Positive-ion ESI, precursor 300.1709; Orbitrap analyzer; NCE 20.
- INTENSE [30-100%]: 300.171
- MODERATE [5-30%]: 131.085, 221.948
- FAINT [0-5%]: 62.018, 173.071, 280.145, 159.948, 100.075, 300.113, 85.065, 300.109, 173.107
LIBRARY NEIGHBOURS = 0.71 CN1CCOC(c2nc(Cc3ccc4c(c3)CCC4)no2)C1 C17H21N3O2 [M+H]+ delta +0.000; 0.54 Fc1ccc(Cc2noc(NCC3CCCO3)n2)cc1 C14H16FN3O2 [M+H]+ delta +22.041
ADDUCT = [M+H]+
CANDIDATE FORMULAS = C9H23ClFN7O (-0.1 ppm), C17H21N3O2 (+0.8 ppm), C14H22FN3O3 (-3.0 ppm), C15H26NO3P (-4.7 ppm); 11 CHNOPSFCl formulas within 5 ppm
FORMULA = C17H21N3O2
FRAGMENTS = 131.085 C10H11+
GROUPS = methoxy; benzene ring; pyrrolidine; pyrimidine
SMILES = COCc1cc(N2CCC(c3ccccc3OC)C2)ncn1
